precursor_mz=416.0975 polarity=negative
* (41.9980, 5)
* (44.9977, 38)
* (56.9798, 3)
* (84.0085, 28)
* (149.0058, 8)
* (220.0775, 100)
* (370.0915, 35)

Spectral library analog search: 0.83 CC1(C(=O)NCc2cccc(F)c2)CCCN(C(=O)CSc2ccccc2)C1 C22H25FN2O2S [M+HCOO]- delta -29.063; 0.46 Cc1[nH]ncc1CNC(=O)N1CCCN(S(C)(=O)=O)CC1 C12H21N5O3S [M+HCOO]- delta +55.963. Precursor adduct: [M+HCOO]-. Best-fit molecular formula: C20H18FNO3S. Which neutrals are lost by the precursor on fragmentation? CH2O2 (formic acid from the adduct) to 370.0915. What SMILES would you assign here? O=C(NCC(O)c1ccc(-c2ccco2)s1)C1(c2ccc(F)cc2)CC1. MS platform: Orbitrap ID-X. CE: stepped or merged NCE 15/20/60.
